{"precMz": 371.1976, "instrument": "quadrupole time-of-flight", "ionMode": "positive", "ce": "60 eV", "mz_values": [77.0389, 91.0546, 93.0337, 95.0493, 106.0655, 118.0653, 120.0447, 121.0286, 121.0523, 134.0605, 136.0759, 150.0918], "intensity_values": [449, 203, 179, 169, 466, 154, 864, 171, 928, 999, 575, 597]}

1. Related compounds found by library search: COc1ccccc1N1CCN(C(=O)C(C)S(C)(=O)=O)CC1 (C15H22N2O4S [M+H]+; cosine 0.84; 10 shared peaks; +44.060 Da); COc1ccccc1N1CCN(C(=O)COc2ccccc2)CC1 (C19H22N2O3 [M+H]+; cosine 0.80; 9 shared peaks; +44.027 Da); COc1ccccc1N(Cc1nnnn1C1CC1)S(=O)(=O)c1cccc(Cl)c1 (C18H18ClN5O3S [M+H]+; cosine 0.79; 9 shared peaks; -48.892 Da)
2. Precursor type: [M+H]+
3. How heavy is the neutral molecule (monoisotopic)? 370.1893
4. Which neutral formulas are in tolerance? C18H33ClF2OS (-1.5 ppm), C21H26N2O4 (+2.9 ppm), C19H26N6S (-9.8 ppm); 60 CHNOPSFCl formulas within 10 ppm
5. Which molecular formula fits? C21H26N2O4
6. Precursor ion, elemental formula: C21H27N2O4+
7. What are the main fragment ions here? 134.0605 C8H8NO+; 121.0523 C7H7NO+; 120.0447 C7H6NO+
8. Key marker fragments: 77.0389 = phenyl
9. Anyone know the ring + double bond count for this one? 10
10. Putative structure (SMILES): CCOc1ccccc1OCC(=O)N1CCN(c2ccccc2OC)CC1
11. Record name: 2-(2-ethoxyphenoxy)-1-[4-(2-methoxyphenyl)piperazin-1-yl]ethan-1-one
